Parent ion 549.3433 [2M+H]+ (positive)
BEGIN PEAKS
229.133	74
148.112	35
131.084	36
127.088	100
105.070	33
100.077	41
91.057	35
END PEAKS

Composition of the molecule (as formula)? C16H22N2O2
Ion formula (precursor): C32H45N4O4+
Main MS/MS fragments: 148.112 C10H14N+; 127.088 C6H11N2O+; 105.070 C8H9+; 100.077 C5H10NO+; 91.057 C7H7+
Molecular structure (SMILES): CC(C)(C#N)CC(=O)NCC(CCO)c1ccccc1
Which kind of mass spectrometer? Bruker timsTOF Pro 2
Energy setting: 60 eV
Collision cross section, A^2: 233.8
